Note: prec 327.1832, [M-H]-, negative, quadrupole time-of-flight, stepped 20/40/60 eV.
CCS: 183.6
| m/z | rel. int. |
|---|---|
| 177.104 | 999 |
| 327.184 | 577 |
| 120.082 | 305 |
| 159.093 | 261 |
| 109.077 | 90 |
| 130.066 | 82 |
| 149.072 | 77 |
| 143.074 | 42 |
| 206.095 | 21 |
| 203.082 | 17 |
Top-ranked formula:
C18H24N4O2
What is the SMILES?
Cc1cccc(C)c1NC(=O)CNC(=O)Cn1ccnc1C(C)C
